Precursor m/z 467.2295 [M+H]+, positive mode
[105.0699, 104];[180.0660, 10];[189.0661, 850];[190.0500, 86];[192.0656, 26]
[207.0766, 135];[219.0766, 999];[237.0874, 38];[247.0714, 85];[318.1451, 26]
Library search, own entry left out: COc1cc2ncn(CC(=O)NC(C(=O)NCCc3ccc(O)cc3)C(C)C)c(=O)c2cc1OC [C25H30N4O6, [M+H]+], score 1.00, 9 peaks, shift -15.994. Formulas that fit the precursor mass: C18H35F4N2O5P (+0.5 ppm), C24H36FN2O2PS (+0.7 ppm), C25H30N4O5 (+1.3 ppm), C19H31N8O4P (+3.5 ppm); 93 CHNOPSFCl formulas within 5 ppm. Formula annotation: C25H30N4O5. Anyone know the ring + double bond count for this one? 13. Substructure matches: amide, methoxy, benzene ring, pyrimidine. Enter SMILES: COc1cc2ncn(CC(=O)NC(C(=O)NCCc3ccccc3)C(C)C)c(=O)c2cc1OC. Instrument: Orbitrap ID-X. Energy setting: NCE 60%.
